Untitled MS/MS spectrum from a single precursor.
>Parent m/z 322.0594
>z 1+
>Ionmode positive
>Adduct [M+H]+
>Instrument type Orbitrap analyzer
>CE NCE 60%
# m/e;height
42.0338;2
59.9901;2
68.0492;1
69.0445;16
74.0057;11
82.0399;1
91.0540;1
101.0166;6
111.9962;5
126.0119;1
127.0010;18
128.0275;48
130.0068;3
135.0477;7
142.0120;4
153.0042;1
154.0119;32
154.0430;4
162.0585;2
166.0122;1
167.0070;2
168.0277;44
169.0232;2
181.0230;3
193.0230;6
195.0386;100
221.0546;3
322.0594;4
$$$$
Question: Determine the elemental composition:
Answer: C13H12FN5S2
Question: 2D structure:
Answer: C1CN(c2nc3ccc(F)cc3s2)CCN1c1cnsn1
Question: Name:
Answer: 6-fluoro-2-[4-(1,2,5-thiadiazol-3-yl)piperazin-1-yl]-1,3-benzothiazole
